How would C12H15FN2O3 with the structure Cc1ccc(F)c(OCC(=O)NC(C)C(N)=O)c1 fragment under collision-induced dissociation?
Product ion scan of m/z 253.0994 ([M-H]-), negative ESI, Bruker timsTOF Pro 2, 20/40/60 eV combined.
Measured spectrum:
196.078 100 C10H11FNO2-
124.057 16 C7H7FN-
195.094 16 C10H12FN2O-
175.087 13 C10H11N2O-
253.101 13 C12H14FN2O3-
163.043 10
74.025 10 C2H4NO2-
148.076 8 C9H10NO-
